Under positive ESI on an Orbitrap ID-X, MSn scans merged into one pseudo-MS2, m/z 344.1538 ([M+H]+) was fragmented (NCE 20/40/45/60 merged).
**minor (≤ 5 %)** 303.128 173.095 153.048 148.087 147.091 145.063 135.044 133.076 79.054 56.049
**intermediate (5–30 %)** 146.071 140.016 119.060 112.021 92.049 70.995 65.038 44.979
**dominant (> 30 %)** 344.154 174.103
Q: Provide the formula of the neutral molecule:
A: C17H21N5OS
Q: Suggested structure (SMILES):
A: C1CCc2cc(N3CC(N(C)C(=O)c4sc(C)nc4C)C3)nnc21
Q: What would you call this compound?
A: N-(1-{5H,6H,7H-cyclopenta[c]pyridazin-3-yl}azetidin-3-yl)-N,2,4-trimethyl-1,3-thiazole-5-carboxamide
